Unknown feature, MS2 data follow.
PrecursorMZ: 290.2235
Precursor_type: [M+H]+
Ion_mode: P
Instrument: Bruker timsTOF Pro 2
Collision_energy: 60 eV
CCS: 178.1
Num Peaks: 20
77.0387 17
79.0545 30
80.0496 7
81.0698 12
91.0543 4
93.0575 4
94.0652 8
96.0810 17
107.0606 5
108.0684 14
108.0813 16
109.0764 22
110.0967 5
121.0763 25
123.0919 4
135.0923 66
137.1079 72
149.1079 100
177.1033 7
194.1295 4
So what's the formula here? C17H27N3O. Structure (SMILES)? Cc1nc2c(n1CC(=O)NCC1CCCCC1)CCCC2.
